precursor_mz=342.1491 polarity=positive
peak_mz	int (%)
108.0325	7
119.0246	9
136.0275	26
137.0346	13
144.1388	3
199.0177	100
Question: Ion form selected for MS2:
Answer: [M+H]+
Question: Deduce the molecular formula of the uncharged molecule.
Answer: C15H23N3O4S
Question: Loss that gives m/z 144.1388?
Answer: C7H6N2O3S
Question: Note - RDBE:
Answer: 6
Question: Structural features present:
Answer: sulfone; urea; pyridine
Question: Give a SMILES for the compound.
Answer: CC(C)C1CN(C(=O)Nc2ccc(S(C)(=O)=O)nc2)CCCO1
Question: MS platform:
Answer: Bruker timsTOF Pro 2
Question: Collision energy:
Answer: 40 eV
Question: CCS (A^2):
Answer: 188.3
